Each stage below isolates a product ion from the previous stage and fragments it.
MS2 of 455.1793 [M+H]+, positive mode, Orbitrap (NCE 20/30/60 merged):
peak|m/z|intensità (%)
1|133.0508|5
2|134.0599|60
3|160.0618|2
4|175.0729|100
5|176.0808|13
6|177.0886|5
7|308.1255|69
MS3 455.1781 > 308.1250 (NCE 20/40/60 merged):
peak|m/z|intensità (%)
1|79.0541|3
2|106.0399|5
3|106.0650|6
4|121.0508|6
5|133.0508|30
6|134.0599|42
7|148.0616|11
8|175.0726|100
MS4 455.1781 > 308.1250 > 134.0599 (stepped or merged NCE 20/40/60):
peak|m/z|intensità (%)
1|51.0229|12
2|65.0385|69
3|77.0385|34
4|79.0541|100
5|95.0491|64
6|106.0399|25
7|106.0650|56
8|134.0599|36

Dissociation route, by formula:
C20H23N8O5+ -(C5H9NO4)-> C15H14N7O+ -(C7H6N6)-> C8H8NO+
formula: C20H22N8O5
smiles: CN(Cc1cnc2nc(N)nc(N)c2n1)c1ccc(C(=O)NC(CCC(=O)O)C(=O)O)cc1
name: methotrexate
